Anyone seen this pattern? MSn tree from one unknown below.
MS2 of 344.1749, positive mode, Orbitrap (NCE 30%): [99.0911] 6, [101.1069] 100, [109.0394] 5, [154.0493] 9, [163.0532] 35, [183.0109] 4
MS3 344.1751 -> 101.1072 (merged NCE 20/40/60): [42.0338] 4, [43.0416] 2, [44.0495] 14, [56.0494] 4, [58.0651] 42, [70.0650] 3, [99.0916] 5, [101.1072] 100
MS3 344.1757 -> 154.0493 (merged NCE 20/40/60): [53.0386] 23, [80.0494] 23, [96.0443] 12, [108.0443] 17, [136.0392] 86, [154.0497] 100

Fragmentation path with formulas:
C14H26N5O3S+ -(C9H13N3O3S)-> C5H13N2+
{"adduct": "[M+H]+", "formula": "C14H25N5O3S", "smiles": "CN1CCN(S(=O)(=O)NC2CC(Cn3cccn3)CC2O)CC1"}
